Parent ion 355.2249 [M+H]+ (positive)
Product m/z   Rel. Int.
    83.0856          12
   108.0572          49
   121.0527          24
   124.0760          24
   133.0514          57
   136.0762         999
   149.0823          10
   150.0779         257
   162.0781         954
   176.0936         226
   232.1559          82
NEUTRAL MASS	354.2168
FORMULA	C19H26N6O
FRAGMENTS	232.1559 C12H18N5+; 176.0936 C8H10N5+; 162.0781 C7H8N5+; 150.0779 C6H8N5+; 136.0762 C8H10NO+; 133.0514 C6H5N4+
GROUPS	methoxy, aniline nitrogen, benzene ring, pyrazole, pyrimidine
SMILES	c1nn(C)c2ncnc(NCC(Nc3cccc(OC)c3)C(C)(C)C)c12
INSTRUMENT	Bruker timsTOF Pro 2
COLLISION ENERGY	40 eV
CCS	188.4
